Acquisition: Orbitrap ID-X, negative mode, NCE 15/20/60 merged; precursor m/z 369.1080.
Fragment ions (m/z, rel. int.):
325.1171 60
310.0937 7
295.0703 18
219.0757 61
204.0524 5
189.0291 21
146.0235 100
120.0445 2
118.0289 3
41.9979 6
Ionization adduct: [M-H]-. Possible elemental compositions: C12H15FN8O5 (+0.9 ppm), C19H18N2O6 (-3.3 ppm), C17H17F3N2O4 (+3.3 ppm), C15H19F5N2OS (+3.9 ppm); 63 CHNOPSFCl formulas within 5 ppm. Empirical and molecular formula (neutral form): C19H18N2O6. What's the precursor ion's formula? C19H17N2O6-. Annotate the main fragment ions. 325.1171 C18H17N2O4-, 310.0937 C17H14N2O4-, 295.0703 C16H11N2O4-, 219.0757 C11H11N2O3-, 146.0235 C8H4NO2-, 118.0289 C7H4NO-, 41.9979 CNO-. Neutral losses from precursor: CO2 (carbon dioxide) to 325.1171. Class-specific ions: 41.9979 = cyanate. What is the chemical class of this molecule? Organic acids and derivatives > Carboxylic acids and derivatives. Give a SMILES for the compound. COc1ccc(OC)c2[nH]c(C(=O)NC(C(=O)O)c3ccc(O)cc3)cc12.
